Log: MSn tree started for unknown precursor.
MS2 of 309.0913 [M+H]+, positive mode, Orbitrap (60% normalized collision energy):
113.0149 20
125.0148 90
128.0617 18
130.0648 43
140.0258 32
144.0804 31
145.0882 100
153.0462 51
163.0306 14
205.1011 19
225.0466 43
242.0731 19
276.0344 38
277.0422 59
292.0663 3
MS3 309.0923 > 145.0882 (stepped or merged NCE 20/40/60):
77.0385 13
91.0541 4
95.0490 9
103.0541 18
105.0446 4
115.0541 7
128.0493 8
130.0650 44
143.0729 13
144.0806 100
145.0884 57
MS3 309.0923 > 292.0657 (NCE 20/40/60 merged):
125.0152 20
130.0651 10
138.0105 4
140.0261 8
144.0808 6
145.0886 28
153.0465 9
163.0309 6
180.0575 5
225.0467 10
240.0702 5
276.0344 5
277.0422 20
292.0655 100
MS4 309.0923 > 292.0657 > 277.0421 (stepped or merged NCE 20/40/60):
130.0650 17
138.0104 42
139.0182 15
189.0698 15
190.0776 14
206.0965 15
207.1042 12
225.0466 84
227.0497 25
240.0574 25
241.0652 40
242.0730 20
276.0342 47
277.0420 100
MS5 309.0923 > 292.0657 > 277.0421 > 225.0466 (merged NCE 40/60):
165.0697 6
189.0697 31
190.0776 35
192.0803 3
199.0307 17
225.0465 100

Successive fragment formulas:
C16H19Cl2N2+ -(C6H8Cl2N)-> C10H11N+
C16H19Cl2N2+ -(H3N)-> C16H16Cl2N+ -(CH3)-> C15H13Cl2N+
Question: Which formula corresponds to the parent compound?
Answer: C16H18Cl2N2
Question: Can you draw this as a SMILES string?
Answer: CC(N)(c1ccc(Cl)cc1)C(C)(N)c1ccc(Cl)cc1
